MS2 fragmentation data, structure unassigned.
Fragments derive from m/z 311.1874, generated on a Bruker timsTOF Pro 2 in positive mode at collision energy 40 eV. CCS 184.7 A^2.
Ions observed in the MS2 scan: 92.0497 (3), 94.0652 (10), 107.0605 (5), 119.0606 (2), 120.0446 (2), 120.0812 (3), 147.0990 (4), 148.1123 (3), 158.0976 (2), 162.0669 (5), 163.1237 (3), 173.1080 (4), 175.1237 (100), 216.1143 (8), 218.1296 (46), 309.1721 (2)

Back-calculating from [M+H]+, 311.1874 - 1.0073 yields a neutral mass of 310.1801 Da.
Entry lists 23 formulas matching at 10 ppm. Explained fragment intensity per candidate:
C15H23FN4O2 -1.2 ppm, 93%
C18H22N4O +2.5 ppm, 96%
C8H20F2N10O +3.7 ppm, 87%
C11H19FN10 +7.4 ppm, 66%
C15H26N4OS -8.4 ppm, 91%
Result: C18H22N4O explains the most MS/MS signal at +2.5 ppm, RDBE 10.
Main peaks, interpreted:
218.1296 C12H16N3O+, loss of C6H7N
216.1143 C12H14N3O+, loss of C6H9N
175.1237 C11H15N2+, loss of C7H8N2O
173.1080 C11H13N2+, loss of C7H10N2O
162.0669 C8H8N3O+, loss of C10H15N
107.0605 C6H7N2+, loss of C12H16N2O
94.0652 C6H8N+, loss of C12H15N3O
Substructure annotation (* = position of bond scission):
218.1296 *C(=O)NCc1ccc(N2CCCCC2)nc1
216.1143 *C(=O)NCc1ccc(N2CCCCC2)nc1
175.1237 *Cc1ccc(N2CCCCC2)nc1
173.1080 *Cc1ccc(N2CCCCC2)nc1
Confirmed: Cc1cccc(C(=O)NCc2ccc(N3CCCCC3)nc2)n1 (C18H22N4O).
